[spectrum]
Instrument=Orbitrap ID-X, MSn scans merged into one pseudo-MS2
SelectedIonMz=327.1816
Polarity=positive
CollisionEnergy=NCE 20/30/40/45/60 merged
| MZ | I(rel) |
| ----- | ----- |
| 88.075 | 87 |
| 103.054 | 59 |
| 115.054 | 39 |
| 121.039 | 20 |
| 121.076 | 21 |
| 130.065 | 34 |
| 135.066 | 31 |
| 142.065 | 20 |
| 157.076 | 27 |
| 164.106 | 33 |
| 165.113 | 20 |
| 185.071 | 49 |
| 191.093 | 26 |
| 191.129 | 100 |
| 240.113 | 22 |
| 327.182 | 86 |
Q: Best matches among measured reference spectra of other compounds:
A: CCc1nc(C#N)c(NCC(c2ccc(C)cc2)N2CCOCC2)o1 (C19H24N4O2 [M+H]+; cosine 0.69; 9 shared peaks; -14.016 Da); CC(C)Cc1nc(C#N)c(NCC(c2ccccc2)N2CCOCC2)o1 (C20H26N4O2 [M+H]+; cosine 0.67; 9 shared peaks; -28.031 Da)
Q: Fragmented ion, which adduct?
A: [M+H]+
Q: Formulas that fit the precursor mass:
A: C18H22N4O2 (+0.1 ppm), C9H24FN8O2P (-0.2 ppm), C15H26ClF3N2 (+2.0 ppm), C13H22F4N4O (+4.1 ppm); 18 CHNOPSFCl formulas within 5 ppm
Q: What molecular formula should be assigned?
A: C18H22N4O2
Q: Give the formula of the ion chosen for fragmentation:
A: C18H23N4O2+
Q: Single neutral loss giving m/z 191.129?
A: C8H8O2
Q: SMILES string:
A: o1c(CC)nc(C#N)c1NCC(c1ccccc1)N1CCOCC1
Q: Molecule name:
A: 2-ethyl-5-{[2-(morpholin-4-yl)-2-phenylethyl]amino}-1,3-oxazole-4-carbonitrile
